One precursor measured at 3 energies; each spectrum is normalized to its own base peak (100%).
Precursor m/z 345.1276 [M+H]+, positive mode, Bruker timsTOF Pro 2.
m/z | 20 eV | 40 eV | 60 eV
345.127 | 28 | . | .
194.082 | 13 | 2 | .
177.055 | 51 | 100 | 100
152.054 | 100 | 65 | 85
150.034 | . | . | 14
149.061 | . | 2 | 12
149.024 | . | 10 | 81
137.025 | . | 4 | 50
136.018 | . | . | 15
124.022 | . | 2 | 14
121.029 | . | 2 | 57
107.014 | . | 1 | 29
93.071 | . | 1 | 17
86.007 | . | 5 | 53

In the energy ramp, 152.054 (C8H10NS+) starts as the base peak and 177.055 (C10H9O3+) ends as it.
fragments: 194.082 C10H12NO3+; 177.055 C10H9O3+; 152.054 C8H10NS+; 149.061 C9H9O2+; 149.024 C8H5O3+; 124.022 C6H6NS+; 121.029 C7H5O2+; 107.014 C6H3O2+
formula: C18H20N2O3S
smiles: O=C(NC1(c2nccs2)CCCC1)c1ccc2c(c1)OCCCO2
